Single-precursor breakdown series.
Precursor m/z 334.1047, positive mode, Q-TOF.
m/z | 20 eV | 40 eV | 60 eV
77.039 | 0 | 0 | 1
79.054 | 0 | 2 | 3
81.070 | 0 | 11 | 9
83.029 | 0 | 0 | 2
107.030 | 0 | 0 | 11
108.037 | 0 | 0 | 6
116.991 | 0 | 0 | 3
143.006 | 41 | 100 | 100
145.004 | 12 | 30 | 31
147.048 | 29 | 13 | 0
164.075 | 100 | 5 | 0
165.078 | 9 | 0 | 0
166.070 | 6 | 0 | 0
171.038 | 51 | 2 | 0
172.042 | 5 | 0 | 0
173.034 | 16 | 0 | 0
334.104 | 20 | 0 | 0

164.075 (C6H14NO2S+) rules the low-energy spectrum, and 143.006 (C7H5ClF+) rules the high-energy one.
- Which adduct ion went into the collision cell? [M+H]+
- So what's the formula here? C15H21ClFNO2S
- Structure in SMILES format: C1CC(CNC(CC)c2cccc(Cl)c2F)CCS1(=O)=O
